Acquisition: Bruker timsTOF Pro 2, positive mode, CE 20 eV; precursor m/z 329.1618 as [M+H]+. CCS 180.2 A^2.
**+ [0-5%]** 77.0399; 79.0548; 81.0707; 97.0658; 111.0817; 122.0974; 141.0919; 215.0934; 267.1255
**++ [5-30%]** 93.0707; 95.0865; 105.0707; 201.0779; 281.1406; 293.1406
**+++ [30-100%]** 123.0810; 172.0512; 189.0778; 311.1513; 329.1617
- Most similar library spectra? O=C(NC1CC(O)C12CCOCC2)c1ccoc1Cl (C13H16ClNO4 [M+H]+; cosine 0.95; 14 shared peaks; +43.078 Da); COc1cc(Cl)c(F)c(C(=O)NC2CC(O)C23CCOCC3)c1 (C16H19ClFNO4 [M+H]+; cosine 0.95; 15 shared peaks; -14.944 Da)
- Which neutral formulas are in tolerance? C17H20N4O3 (+3.0 ppm), C11H22F2N4O5 (-4.0 ppm), C15H17FN8 (-4.6 ppm), C14H21F5N2O (-8.8 ppm); 42 CHNOPSFCl formulas within 10 ppm
- What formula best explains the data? C17H20N4O3
- Report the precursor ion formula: C17H21N4O3+
- What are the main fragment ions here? 189.0778 C9H9N4O+, 172.0512 C9H6N3O+, 123.0810 C8H11O+
- Compound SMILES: C1(O)CC(NC(=O)c2cnn(-c3ccccc3)n2)C12CCOCC2
